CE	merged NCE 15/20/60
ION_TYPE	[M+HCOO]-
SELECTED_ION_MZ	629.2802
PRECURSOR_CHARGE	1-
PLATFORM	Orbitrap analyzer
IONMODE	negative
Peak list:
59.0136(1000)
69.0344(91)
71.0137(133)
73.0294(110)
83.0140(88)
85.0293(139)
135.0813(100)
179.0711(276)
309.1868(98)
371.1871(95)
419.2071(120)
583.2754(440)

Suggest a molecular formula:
C29H44O12
Classification:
Steroids and steroid derivatives / Steroid lactones
Biosynthetic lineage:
Terpenoids; Steroids; Cardenolides
Which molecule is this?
ouabain
Annotation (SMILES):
CC1OC(OC2CC(O)C3(CO)C4C(O)CC5(C)C(C6=CC(=O)OC6)CCC5(O)C4CCC3(O)C2)C(O)C(O)C1O
Most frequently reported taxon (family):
Apocynaceae
